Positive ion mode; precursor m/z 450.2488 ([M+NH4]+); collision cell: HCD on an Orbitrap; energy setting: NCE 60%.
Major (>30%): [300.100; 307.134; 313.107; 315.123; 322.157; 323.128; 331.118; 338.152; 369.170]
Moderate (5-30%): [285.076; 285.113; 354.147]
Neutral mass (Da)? 432.2148
Formulas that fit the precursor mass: C24H32O7 (+0.4 ppm), C10H26F6N10O2 (+1.2 ppm), C23H30F2N4S (-2.2 ppm); 64 CHNOPSFCl formulas within 5 ppm
Assigned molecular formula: C24H32O7
Write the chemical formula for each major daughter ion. 369.170 C22H25O5+; 331.118 C18H19O6+; 323.128 C20H19O4+; 315.123 C18H19O5+; 313.107 C18H17O5+; 300.100 C17H16O5+; 285.113 C17H17O4+
Any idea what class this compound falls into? Hydrolyzable tannins
NP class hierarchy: Shikimates and Phenylpropanoids; Lignans; Dibenzocyclooctadienes lignans
Common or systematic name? Schisandrin
SMILES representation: COc1cc2c(c(OC)c1OC)-c1c(cc(OC)c(OC)c1OC)CC(C)(O)C(C)C2
State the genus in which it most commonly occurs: Schisandra
